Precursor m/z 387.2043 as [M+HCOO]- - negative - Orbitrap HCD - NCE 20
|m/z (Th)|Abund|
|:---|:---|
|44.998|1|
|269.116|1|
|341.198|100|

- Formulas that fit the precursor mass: C19H26N4O2 (+1.5 ppm), C16H27FN4O3 (-1.8 ppm), C15H31FO7 (+2.1 ppm), C18H31ClN2O2 (-3.8 ppm), C14H27ClN8 (+4.0 ppm); 16 CHNOPSFCl formulas within 5 ppm
- what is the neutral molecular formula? C19H26N4O2
- MS2 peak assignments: 341.198 C19H25N4O2-
- Structural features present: amide, tertiary amine, benzene ring, pyrazole
- 2D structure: CN(C)CCOc1ccc(NC(=O)c2n[nH]c3c2CCCCC3)cc1
